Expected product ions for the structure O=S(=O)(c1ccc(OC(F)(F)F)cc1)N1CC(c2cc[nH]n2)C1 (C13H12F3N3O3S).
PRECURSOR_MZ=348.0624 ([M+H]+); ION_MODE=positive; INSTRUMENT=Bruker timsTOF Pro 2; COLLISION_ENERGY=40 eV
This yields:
{"data": [[79.042, 9], [80.050, 20], [81.046, 14], [94.053, 8, "C5H6N2+"], [95.030, 54], [95.061, 100, "C5H7N2+"], [105.045, 8, "C6H5N2+"], [106.053, 27], [107.061, 92], [122.072, 12], [123.080, 19], [161.022, 82, "C7H4F3O+"], [177.017, 9], [179.032, 13], [189.028, 97], [224.984, 58, "C7H4F3O3S+"]]}
